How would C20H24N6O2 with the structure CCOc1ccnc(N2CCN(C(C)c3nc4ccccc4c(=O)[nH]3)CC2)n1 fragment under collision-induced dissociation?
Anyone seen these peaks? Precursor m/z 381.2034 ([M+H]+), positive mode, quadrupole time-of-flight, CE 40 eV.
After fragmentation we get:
STRONG (over 30%): 138.066 164.082 166.098 192.113 235.156
MEDIUM (5 to 30%): 96.081 140.082
WEAK (up to 5%): 112.051
CCS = 197.7
